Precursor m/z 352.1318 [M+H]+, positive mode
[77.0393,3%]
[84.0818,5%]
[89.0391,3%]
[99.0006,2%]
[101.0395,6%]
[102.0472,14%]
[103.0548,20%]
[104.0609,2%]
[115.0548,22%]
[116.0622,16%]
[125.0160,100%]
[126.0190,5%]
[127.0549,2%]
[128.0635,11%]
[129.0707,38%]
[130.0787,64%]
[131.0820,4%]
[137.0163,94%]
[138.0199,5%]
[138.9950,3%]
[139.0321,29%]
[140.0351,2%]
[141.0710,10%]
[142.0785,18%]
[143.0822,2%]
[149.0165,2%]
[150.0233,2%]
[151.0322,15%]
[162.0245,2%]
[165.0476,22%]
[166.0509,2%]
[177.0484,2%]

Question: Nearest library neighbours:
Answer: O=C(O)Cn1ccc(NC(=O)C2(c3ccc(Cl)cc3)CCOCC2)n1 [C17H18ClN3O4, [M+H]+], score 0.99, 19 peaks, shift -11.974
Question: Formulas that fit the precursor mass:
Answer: C16H21N3O4S (-2.1 ppm), C18H22ClNO4 (+2.2 ppm), C14H24ClFN3O2P (-9.5 ppm); 75 CHNOPSFCl formulas within 10 ppm
Question: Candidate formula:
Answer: C18H22ClNO4
Question: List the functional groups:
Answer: carboxylic acid; amide; benzene ring; pyrrolidine; aryl chloride
Question: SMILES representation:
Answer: CC1(C(=O)O)CCN(C(=O)C2(c3ccc(Cl)cc3)CCOCC2)C1
Question: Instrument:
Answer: Bruker timsTOF Pro 2
Question: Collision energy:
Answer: 60 eV
Question: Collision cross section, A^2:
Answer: 176.2
